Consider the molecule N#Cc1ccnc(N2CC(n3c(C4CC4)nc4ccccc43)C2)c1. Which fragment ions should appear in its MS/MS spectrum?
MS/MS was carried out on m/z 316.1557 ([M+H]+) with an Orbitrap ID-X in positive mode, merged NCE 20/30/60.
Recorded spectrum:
Peak m/z | I(rel) % | Ion
158.0710 | 100 | C9H8N3+
316.1571 | 65 | 
121.0394 | 62 | 
185.1073 | 14 | C12H13N2+
105.0695 | 14 | 
259.1082 | 7 | 
130.0397 | 5 | C7H4N3+
103.0288 | 3 | C6H3N2+
169.0762 | 2 | C11H9N2+
